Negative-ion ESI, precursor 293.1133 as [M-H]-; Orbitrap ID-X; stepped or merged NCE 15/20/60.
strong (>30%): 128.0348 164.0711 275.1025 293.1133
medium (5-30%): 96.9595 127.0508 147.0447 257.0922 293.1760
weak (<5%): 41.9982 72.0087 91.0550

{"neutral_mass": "294.1216", "precursor_ion": "C14H17N2O5-", "fragments": "275.1025 C14H15N2O4-, 257.0922 C14H13N2O3-, 164.0711 C9H10NO2-, 147.0447 C9H7O2-, 128.0348 C5H6NO3-, 127.0508 C5H7N2O2-, 72.0087 C2H2NO2-, 41.9982 CNO-", "neutral_losses": "H2O (water) to 275.1025, H4O2 (two waters) to 257.0922, C5H7NO3 (pyroglutamic acid) to 164.0711", "diagnostic_ions": "41.9982 = cyanate", "formula": "C14H18N2O5", "rdbe": "7", "class": "Carboxylic acids and derivatives / Amino acids, peptides, and analogues", "np_class": "Amino acids and Peptides > Small peptides > Dipeptides", "groups": "carboxylic acid; amide; primary amine; benzene ring", "name": "H-gamma-glu-phe-oh", "smiles": "C(N)(CCC(=O)NC(Cc1ccccc1)C(=O)O)C(=O)O", "main_genus": "Allium"}
